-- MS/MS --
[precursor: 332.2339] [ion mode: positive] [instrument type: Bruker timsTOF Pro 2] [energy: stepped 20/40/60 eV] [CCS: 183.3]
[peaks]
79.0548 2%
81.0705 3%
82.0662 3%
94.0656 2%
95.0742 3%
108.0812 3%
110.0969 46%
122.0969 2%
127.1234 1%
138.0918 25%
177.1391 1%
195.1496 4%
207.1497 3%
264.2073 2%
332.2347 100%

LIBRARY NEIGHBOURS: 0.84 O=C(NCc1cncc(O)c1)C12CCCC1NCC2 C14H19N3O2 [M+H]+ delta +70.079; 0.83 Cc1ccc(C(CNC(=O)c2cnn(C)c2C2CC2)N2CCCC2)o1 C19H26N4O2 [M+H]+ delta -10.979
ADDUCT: [M+H]+
FORMULA: C19H29N3O2
FRAGMENTS: 195.1496 C11H19N2O+, 138.0918 C8H12NO+, 110.0969 C7H12N+, 95.0742 C6H9N+, 81.0705 C6H9+
NAME: N-(2-{1-azabicyclo[2.2.2]octane-3-carbonyl}-octahydrocyclopenta[c]pyrrol-4-yl)but-3-enamide
SMILES: C=CCC(=O)NC1CCC2CN(C(=O)C3CN4CCC3CC4)CC21
